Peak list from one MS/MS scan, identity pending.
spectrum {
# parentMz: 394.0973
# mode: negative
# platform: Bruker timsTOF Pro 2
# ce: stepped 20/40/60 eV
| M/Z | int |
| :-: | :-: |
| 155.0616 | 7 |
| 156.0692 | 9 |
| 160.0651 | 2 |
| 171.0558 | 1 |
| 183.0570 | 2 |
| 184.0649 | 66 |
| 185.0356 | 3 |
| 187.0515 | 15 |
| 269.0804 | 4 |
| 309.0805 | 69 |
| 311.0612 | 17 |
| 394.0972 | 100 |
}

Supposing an [M-H]- ion, M works out to 394.0973 + 1.0073 = 395.1046 Da.
Accurate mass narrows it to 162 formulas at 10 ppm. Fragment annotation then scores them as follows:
C17H19FN3O5P -0.1 ppm, 100%
C16H15F2N5O5 +1.1 ppm, 100%
C19H17N5O3S -1.6 ppm, 100%
C17H11F2N9O -2.2 ppm, 100%
C21H18ClN3O3 +2.3 ppm, 100%
Equal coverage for C21H18ClN3O3 and C16H15F2N5O5 in the MS/MS; the formula we report is C21H18ClN3O3 (+2.3 ppm, RDBE 14).
Taking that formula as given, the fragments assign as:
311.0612 C17H12ClN2O2-, loss of C4H5NO
269.0804 C14H11N3O3-, loss of C7H6Cl
187.0515 C10H7N2O2-, loss of C11H10ClNO
185.0356 C10H5N2O2-, loss of C11H12ClNO
156.0692 C10H8N2-, loss of C11H9ClNO3
155.0616 C10H7N2-, loss of C11H10ClNO3
Product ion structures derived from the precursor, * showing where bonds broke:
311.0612 *C(=O)Nc1ccc2c(c1)CCC(=O)N2Cc1ccc(Cl)cc1
269.0804 *N1C(=O)CCc2cc(NC(=O)c3cc(C)no3)ccc21
187.0515 *C(=O)Nc1ccc2c(c1)CCC(=O)N2*
Compound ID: N-{1-[(4-chlorophenyl)methyl]-2-oxo-1,2,3,4-tetrahydroquinolin-6-yl}-3-methyl-1,2-oxazole-5-carboxamide; molecular formula C21H18ClN3O3; SMILES Cc1cc(C(=O)Nc2ccc3c(c2)CCC(=O)N3Cc2ccc(Cl)cc2)on1
